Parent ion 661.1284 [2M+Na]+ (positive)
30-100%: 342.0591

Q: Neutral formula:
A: C13H15F2NO4S
Q: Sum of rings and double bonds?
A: 6
Q: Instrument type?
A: Bruker timsTOF Pro 2
Q: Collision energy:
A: 20 eV
Q: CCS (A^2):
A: 241.6
